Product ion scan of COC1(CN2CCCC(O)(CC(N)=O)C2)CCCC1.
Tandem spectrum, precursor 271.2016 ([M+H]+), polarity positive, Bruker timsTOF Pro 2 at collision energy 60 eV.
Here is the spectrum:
{"peaks": [[77.0393, 42, "C6H5+"], [79.0551, 87, "C6H7+"], [80.0512, 24, "C5H6N+"], [81.0577, 15, "C5H7N+"], [81.0705, 71, "C6H9+"], [82.0672, 17, "C5H8N+"], [94.0660, 18, "C6H8N+"], [96.0815, 62, "C6H10N+"], [110.0973, 18, "C7H12N+"], [112.0768, 100, "C6H10NO+"], [124.0766, 22, "C7H10NO+"], [180.1395, 32, "C11H18NO+"]]}
Ion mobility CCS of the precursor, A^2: 161.6
